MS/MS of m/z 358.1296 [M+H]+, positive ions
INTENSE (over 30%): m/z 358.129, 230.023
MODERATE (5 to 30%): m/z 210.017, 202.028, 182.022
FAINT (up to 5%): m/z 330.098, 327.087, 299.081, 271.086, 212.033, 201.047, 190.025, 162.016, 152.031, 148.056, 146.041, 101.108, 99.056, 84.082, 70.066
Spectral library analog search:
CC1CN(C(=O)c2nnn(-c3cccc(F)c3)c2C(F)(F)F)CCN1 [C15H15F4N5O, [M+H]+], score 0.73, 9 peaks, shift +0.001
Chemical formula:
C15H15F4N5O
Output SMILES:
CN(C(=O)c1nnn(-c2cccc(F)c2)c1C(F)(F)F)C1CCNC1
Which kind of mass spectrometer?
Bruker timsTOF Pro 2
Energy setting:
20/40/60 eV combined
CCS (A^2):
182.8
